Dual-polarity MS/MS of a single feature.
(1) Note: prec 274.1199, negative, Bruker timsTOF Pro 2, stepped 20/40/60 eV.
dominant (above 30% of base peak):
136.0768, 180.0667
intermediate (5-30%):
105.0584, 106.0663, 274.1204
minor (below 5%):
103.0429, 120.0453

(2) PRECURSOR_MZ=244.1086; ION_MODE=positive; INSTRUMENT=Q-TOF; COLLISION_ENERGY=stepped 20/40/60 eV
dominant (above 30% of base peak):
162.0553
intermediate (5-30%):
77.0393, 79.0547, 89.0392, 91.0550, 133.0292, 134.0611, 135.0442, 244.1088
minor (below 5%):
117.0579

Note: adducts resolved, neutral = 275.1272 from 274.1199 as [M-H]-, 275.1275 from 244.1086 as [M+H-CH3OH]+.
1. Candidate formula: C14H17N3O3
2. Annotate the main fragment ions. from the [M-H]- precursor, 180.0667 C9H10NO3-; 136.0768 C8H10NO-; 106.0663 C7H8N-; 105.0584 C7H7N-; 103.0429 C7H5N-
3. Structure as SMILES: COCc1cc(NCc2c[nH]nc2C)cc(C(=O)O)c1
